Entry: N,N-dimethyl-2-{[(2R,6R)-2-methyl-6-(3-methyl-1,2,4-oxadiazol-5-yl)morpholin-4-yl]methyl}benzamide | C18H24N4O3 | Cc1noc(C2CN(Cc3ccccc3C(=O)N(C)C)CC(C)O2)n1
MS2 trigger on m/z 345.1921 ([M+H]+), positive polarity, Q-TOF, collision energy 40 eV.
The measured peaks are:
big peaks (> 30 %):
119.050 [C8H7O+] 162.092 [C10H12NO+] 174.092 [C11H12NO+] 300.135 [C16H18N3O3+]
mid-size peaks (5–30 %):
83.025 [C3H3N2O+] 91.055 [C7H7+] 111.056 [C5H7N2O+] 146.061 [C9H8NO+] 158.061 [C10H8NO+] 181.085 186.056 242.093 [C13H12N3O2+]
Ion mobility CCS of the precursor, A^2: 186.5
